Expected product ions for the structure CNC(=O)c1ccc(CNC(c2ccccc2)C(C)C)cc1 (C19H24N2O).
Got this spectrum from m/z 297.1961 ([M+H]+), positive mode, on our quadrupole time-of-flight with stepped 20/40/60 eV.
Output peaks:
{"ions": [[89.0401, 3, "C7H5+"], [91.0549, 100, "C7H7+"], [105.0696, 5, "C8H9+"], [120.0811, 3, "C8H10N+"], [133.1019, 18, "C10H13+"], [136.0775, 2, "C8H10NO+"], [148.0748, 3, "C9H10NO+"], [165.1032, 18, "C9H13N2O+"]]}
Collision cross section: 179.9
